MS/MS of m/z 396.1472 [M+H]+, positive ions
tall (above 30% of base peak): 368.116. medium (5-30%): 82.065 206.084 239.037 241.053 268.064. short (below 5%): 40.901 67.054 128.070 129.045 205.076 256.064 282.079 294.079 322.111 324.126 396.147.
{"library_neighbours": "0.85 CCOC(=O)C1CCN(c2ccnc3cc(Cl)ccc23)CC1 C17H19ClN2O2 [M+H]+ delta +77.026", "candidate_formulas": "C14H23ClF5N3O2 (+0.1 ppm), C22H22ClN3O2 (-0.3 ppm), C12H19F6N5O3 (+1.8 ppm), C15H22ClN9S (-2.1 ppm), C14H19FN9O2P (+4.0 ppm); 62 CHNOPSFCl formulas within 5 ppm", "formula": "C22H22ClN3O2", "fragments": "368.116 C20H19ClN3O2+, 241.053 C14H10ClN2+, 206.084 C14H10N2+", "rdbe": "13", "smiles": "CCOC(=O)C1CCN(c2nc(-c3ccc(Cl)cc3)nc3ccccc23)CC1", "instrument": "Orbitrap ID-X", "collision_energy": "NCE 60%"}
